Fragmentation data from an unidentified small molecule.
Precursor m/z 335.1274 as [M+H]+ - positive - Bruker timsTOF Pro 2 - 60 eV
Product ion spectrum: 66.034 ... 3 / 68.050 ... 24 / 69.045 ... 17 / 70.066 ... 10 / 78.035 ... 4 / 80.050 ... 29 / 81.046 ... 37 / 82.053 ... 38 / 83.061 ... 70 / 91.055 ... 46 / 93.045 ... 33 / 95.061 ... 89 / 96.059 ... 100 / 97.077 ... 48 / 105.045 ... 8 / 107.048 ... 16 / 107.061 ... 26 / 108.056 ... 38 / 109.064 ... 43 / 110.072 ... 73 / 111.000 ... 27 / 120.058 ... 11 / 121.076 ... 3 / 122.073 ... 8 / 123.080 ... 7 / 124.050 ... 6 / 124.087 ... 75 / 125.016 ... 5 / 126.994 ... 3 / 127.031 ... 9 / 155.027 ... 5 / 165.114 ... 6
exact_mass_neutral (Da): 334.1197
Formula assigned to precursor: C16H20ClN4O2+
What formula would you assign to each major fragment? 124.087 C6H10N3+; 110.072 C5H8N3+; 97.077 C5H9N2+; 95.061 C5H7N2+; 83.061 C4H7N2+
Assign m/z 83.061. C4H7N2+
m/z 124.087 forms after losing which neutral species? C10H10ClNO2
Q: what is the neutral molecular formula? C16H19ClN4O2
What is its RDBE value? 9
Present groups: lactam; tertiary amine; benzene ring; piperazine; pyrazole; aryl chloride
Propose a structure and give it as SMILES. Cn1cc(N2CCN(CCOc3ccc(Cl)cc3)CC2=O)cn1
